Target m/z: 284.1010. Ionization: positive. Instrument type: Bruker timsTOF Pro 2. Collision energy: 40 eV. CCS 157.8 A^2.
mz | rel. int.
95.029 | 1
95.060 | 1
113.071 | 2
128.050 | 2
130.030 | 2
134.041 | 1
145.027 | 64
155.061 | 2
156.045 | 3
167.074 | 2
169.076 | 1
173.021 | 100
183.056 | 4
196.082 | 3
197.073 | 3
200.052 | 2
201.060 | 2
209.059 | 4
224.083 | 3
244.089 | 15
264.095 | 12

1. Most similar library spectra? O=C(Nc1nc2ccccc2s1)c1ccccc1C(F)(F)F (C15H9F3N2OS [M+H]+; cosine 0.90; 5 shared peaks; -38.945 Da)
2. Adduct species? [M+H]+
3. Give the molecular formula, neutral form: C13H12F3N3O
4. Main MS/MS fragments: 244.089 C13H11FN3O+; 173.021 C8H4F3O+; 145.027 C7H4F3+
5. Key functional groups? amide, benzene ring, pyrazole, trifluoromethyl
6. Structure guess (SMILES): Cc1cc(NC(=O)c2ccccc2C(F)(F)F)n(C)n1
